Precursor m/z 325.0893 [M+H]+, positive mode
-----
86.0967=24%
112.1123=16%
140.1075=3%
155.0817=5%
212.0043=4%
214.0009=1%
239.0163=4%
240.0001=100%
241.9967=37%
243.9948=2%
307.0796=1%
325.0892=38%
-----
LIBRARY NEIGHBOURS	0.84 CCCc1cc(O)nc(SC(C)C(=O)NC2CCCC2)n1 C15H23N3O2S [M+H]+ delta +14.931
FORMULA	C14H17ClN4OS
PRECURSOR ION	C14H18ClN4OS+
SMILES	CC(Sc1nc2ncc(Cl)cc2[nH]1)C(=O)NC1CCCC1
INSTRUMENT	Bruker timsTOF Pro 2
COLLISION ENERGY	20 eV
CCS	180.4
